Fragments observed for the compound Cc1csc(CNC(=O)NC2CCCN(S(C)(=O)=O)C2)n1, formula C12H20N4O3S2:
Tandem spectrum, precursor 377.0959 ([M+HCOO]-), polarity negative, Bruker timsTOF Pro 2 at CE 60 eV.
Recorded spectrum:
177.0711 22
125.0707 4
107.0618 6
98.0069 78
93.9970 100
78.9731 10
76.9709 12
70.9952 6
